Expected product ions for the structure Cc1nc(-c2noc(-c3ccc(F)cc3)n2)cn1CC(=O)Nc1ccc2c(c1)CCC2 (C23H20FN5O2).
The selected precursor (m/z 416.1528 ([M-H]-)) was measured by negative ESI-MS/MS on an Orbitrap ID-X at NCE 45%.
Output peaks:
large (> 30 %): 41.9980 [CNO-] 216.0567 217.0646 230.0724 242.0601 243.0678
medium (5–30 %): 122.0354 188.0386
